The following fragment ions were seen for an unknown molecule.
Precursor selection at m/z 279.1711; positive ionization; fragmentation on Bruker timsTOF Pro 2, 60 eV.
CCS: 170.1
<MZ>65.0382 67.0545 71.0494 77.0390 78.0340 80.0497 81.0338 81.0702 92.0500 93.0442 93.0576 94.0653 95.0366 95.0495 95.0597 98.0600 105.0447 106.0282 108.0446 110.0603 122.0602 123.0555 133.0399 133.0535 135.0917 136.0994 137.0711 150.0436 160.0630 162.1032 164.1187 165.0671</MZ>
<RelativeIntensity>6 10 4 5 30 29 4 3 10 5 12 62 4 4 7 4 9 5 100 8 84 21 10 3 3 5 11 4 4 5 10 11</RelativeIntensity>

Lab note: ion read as [M+H]+, so M = 279.1711 - 1.0073 = 278.1638 Da.
My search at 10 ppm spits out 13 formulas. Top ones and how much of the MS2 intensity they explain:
C8H22N8OS +0.3 ppm, 36%
C15H22N2O3 +2.8 ppm, 100%
C13H19FN6 -6.1 ppm, 45%
C9H23N6O2P +6.5 ppm, 36%
C8H19FN8O2 +8.4 ppm, 38%
The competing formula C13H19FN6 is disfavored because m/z 165.0671, explained by C15H22N2O3 as C8H9N2O2+, is not a subformula ion of it.
The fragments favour C15H22N2O3 (+2.8 ppm; RDBE 6).
Here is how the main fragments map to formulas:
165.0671 C8H9N2O2+, loss of C7H14O
137.0711 C7H9N2O+, loss of C8H14O2
123.0555 C6H7N2O+, loss of C9H16O2
122.0602 C7H8NO+, loss of C8H15NO2
108.0446 C6H6NO+, loss of C9H17NO2
94.0653 C6H8N+, loss of C9H15NO3
93.0576 C6H7N+, loss of C9H16NO3
80.0497 C5H6N+, loss of C10H17NO3
78.0340 C5H4N+, loss of C10H19NO3
Which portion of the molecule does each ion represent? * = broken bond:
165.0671 *C(=O)NCc1ccc(OC)nc1
137.0711 *NCc1ccc(OC)nc1
123.0555 *NCc1ccc(O*)nc1
122.0602 *Cc1ccc(OC)nc1
Solution: 2-ethyl-N-[(6-methoxypyridin-3-yl)methyl]oxane-3-carboxamide (C15H22N2O3), SMILES c1(CNC(=O)C2CCCOC2CC)ccc(OC)nc1.
